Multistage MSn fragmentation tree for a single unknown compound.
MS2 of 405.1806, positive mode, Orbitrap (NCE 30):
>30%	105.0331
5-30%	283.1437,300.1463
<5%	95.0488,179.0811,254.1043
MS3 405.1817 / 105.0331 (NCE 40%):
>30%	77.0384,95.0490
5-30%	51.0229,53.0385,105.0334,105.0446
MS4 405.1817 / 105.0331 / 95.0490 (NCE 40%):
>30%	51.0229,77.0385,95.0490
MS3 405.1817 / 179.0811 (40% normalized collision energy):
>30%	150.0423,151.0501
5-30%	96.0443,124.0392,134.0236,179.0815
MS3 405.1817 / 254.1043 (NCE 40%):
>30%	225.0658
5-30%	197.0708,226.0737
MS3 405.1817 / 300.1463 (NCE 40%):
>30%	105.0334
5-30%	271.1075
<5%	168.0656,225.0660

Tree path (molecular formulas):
C24H25N2O4+, minus C17H20N2O3 gives C7H5O+
C24H25N2O4+, minus C9H11O2 gives C15H14N2O2+
C24H25N2O4+, minus C7H5O gives C17H20N2O3+
The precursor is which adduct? [M+H]+
Elemental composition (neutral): C24H24N2O4
What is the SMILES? CCOc1cc(NC(=O)c2ccccc2)c(OCC)cc1NC(=O)c1ccccc1
